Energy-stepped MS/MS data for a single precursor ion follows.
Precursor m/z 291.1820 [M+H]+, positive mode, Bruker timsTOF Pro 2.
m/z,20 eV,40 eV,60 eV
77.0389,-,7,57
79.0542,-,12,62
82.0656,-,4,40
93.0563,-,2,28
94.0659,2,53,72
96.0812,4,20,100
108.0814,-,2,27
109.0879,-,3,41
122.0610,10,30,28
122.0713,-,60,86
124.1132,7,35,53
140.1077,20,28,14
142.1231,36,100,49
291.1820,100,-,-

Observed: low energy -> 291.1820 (C15H23N4O2+) base peak; high energy -> 96.0812 (C6H10N+) base peak.
{"fragments": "142.1231 C8H16NO+; 140.1077 C8H14NO+; 124.1132 C8H14N+; 122.0713 C6H8N3+; 122.0610 C7H8NO+; 109.0879 C7H11N+; 108.0814 C7H10N+; 96.0812 C6H10N+", "formula": "C15H22N4O2", "smiles": "O=C(C1CCCc2[nH]nnc21)N1CCCC1C1CCCO1"}
